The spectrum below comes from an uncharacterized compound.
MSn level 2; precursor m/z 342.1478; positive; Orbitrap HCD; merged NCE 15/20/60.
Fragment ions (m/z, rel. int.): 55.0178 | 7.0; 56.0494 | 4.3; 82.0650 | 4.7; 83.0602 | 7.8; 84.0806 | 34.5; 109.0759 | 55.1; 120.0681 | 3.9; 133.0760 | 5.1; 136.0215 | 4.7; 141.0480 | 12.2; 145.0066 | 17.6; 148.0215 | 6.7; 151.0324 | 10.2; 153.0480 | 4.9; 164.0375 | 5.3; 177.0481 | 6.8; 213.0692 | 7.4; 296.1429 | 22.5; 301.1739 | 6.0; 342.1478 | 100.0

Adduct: [M+H]+
Formula: C15H23N3O4S
Smiles: c1(C2CCCC2)nn(C)cc1S(=O)(=O)N1CCCCC1C(=O)O
